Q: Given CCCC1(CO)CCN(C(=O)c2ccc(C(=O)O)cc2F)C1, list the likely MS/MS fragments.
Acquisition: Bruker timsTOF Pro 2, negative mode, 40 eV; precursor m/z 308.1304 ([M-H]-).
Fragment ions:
# s (over 30%)
75.0240 [C6H3-], 95.0300 [C6H4F-], 214.1233 [C14H16NO-], 244.1347 [C15H18NO2-]
# m (5 to 30%)
105.0342 [C7H5O-], 108.0811 [C7H10N-], 185.0970, 201.0795 [C12H11NO2-]
